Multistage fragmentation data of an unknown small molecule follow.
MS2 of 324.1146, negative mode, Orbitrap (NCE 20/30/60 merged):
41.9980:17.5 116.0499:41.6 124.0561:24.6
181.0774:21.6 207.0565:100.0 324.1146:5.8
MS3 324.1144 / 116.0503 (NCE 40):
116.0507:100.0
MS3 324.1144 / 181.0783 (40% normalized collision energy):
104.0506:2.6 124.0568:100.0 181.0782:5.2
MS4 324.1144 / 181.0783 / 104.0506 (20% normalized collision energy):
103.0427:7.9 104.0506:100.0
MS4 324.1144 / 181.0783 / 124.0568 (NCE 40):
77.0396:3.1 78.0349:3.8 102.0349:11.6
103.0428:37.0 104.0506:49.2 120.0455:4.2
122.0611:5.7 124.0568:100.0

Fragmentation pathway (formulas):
C18H15FN3O2-, minus C10H9FN2O2 gives C8H6N-
C18H15FN3O2-, minus C9H5NO gives C9H10FN2O-, minus C2H4FNO gives C7H6N-
C18H15FN3O2-, minus C9H5NO gives C9H10FN2O-, minus C2H3NO gives C7H7FN-
What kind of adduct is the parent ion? [M-H]-. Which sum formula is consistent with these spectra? C18H16FN3O2. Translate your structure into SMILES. Cc1ccc(NC(=O)CNC(=O)c2c[nH]c3ccccc23)cc1F.
